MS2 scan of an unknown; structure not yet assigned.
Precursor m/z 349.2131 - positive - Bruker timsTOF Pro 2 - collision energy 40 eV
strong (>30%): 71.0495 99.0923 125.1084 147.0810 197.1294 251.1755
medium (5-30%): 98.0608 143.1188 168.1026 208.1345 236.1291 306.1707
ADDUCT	[M+H]+
FORMULA	C19H28N2O4
SMILES	Cc1ccc(OCC(O)CN2CCN(C(=O)C3CCCO3)CC2)cc1
